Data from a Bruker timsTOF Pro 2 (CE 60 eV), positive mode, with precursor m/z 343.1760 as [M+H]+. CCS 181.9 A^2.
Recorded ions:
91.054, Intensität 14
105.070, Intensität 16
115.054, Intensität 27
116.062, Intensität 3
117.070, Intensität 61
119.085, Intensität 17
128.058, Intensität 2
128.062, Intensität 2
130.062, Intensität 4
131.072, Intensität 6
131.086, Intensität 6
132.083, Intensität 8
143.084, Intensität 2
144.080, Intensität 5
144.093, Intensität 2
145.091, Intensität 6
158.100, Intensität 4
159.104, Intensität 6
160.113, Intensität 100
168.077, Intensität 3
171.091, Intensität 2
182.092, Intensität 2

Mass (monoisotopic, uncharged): 342.1692. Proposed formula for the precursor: C18H23N4O3+. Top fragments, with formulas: 160.113 C11H14N+; 117.070 C9H9+; 115.054 C9H7+. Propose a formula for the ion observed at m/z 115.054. C9H7+. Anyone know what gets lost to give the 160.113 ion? C7H9N3O3. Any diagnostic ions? 91.054 = benzyl/tropylium. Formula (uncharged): C18H22N4O3. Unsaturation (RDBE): 10. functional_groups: amide; imide; tertiary amine; urea; benzene ring; pyrrolidine. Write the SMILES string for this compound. CC(C(=O)N1CCC2(C1)NC(=O)NC2=O)N1CCc2ccccc2C1.
